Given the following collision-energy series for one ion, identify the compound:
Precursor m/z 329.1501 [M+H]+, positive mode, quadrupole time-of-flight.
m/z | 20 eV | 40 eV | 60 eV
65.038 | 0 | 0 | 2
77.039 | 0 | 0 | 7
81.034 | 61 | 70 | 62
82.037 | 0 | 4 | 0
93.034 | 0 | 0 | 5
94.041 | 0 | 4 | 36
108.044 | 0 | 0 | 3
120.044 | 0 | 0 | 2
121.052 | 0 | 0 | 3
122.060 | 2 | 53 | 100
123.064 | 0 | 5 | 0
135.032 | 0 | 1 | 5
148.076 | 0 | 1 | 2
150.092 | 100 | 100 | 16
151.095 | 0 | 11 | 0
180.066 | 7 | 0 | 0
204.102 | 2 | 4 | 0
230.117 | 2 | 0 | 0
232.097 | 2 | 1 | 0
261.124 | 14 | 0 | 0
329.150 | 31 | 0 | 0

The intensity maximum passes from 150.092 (C9H12NO+) at low energy to 122.060 (C7H8NO+) at high energy.
Best-fit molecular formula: C18H20N2O4. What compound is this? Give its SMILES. CCOc1ccc(N2CC(C(=O)NCc3ccco3)CC2=O)cc1.
